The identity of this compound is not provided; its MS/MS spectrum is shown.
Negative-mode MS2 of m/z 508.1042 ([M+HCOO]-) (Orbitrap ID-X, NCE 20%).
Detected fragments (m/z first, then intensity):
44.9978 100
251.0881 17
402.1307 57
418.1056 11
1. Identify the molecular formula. C24H19BFNO5S
2. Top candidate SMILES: O=C1SC(=Cc2ccc(OCc3cccc(B(O)O)c3)cc2)C(=O)N1Cc1ccc(F)cc1
